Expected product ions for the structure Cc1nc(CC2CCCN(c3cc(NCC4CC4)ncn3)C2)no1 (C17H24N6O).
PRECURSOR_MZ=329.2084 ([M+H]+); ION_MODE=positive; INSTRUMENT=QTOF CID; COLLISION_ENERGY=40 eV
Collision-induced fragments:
+++ 30-100% at m/z 275.1625 [C13H19N6O+]; 329.2097 [C17H25N6O+]; 191.1301 [C10H15N4+]; 287.1990 [C15H23N6+]; 272.1876; 245.1766 [C14H21N4+].
++ 5-30% at m/z 177.1145 [C9H13N4+]; 189.1144 [C10H13N4+]; 137.0828 [C6H9N4+]; 233.1518 [C11H17N6+]; 218.1413 [C11H16N5+]; 216.1253 [C11H14N5+]; 231.1607 [C13H19N4+]; 203.1293 [C11H15N4+]; 123.0926 [C7H11N2+]; 243.1608 [C14H19N4+]; 163.0993 [C8H11N4+]; 123.0670 [C5H7N4+]; 217.1454 [C12H17N4+]; 287.1621 [C14H19N6O+].
Collision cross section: 180.9
